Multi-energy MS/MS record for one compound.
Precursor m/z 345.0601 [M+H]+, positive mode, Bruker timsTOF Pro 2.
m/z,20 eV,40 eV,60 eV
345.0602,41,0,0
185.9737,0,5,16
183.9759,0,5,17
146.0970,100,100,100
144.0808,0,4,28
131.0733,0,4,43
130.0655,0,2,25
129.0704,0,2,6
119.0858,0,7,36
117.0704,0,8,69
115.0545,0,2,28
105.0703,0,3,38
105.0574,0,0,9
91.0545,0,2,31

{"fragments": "183.9759 C7H7BrN+; 146.0970 C10H12N+; 144.0808 C10H10N+; 131.0733 C9H9N+; 130.0655 C9H8N+; 119.0858 C9H11+; 117.0704 C9H9+; 115.0545 C9H7+", "formula": "C17H17BrN2O", "smiles": "c1cc(Br)cc(NC(=O)CN2CCc3ccccc3C2)c1"}
